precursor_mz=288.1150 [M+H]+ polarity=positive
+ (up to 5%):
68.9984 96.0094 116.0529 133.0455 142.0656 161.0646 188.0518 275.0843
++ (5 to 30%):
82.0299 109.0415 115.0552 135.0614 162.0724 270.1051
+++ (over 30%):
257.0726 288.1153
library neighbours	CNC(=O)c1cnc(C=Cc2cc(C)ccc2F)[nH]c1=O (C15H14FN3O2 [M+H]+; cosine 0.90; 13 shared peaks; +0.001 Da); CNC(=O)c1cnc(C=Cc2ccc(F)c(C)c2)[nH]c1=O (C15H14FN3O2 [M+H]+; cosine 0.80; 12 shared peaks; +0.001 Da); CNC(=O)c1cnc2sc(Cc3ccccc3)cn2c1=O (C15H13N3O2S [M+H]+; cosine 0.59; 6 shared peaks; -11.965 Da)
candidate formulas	C9H20Cl2FN5 (-0.9 ppm), C15H14FN3O2 (+2.5 ppm), C13H19FNO3P (-3.3 ppm), C9H16F3N3O4 (-5.5 ppm), C10H14F5N3O (+7.0 ppm); 29 CHNOPSFCl formulas within 10 ppm
formula	C15H14FN3O2
smiles	CNC(=O)c1cnc(C=Cc2ccc(C)c(F)c2)[nH]c1=O
instrument	Bruker timsTOF Pro 2
collision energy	20/40/60 eV combined
ccs	171.6
